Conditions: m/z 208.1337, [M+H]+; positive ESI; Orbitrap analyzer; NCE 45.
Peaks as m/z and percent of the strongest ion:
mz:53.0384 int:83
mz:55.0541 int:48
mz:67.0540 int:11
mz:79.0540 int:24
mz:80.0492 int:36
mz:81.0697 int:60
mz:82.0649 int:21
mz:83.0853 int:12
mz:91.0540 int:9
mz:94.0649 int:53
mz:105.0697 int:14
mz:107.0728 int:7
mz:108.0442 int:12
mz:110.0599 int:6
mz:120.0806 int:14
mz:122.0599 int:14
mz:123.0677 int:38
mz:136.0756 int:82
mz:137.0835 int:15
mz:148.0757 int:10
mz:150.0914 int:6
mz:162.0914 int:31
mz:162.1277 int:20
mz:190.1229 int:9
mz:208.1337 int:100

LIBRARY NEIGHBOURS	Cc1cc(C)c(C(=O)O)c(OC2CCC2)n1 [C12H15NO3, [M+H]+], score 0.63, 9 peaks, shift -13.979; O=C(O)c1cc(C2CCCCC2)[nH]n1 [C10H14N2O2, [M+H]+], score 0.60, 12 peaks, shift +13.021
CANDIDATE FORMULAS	C5H17N7S (-0.9 ppm), C12H17NO2 (+2.4 ppm), C9H18FNO3 (-3.1 ppm)
FORMULA	C12H17NO2
GROUPS	pyridine
NAME	Ciclopirox
SMILES	Cc1cc(C2CCCCC2)n(O)c(=O)c1
